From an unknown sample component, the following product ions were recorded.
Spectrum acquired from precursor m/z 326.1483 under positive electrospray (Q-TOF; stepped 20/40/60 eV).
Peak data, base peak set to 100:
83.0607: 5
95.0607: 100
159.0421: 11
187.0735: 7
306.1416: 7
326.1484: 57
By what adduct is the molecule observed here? [M+H]+. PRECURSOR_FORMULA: C16H19F3N3O+. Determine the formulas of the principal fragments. 306.1416 C16H18F2N3O+, 187.0735 C10H10F3+, 95.0607 C5H7N2+, 83.0607 C4H7N2+. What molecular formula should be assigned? C16H18F3N3O. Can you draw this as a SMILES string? Cn1cc(CNC(=O)C(C)(C)c2cccc(C(F)(F)F)c2)cn1. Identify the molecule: 2-methyl-N-[(1-methyl-1H-pyrazol-4-yl)methyl]-2-[3-(trifluoromethyl)phenyl]propanamide.
